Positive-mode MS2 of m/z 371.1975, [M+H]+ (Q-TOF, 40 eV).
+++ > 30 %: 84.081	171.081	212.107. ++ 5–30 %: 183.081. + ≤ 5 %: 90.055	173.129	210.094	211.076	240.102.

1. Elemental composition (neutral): C21H26N2O4
2. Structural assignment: COc1ccc2cccc(CC(=O)N3CCC(N(C)CC(=O)O)CC3)c2c1
